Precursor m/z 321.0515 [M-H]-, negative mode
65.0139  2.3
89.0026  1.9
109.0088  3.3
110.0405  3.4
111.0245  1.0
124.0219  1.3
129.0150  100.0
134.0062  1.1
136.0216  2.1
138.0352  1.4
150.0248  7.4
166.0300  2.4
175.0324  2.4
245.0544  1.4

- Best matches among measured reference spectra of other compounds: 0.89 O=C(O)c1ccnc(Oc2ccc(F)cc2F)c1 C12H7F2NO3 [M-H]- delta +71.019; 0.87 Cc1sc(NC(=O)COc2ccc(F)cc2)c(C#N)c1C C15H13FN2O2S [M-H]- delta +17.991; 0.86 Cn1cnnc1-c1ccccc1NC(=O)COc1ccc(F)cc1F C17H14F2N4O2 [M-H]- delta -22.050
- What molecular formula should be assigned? C15H12F2N2O2S
- What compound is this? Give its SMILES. Cc1sc(NC(=O)COc2ccc(F)cc2F)c(C#N)c1C
- Instrument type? Orbitrap ID-X
- Collision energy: NCE 60
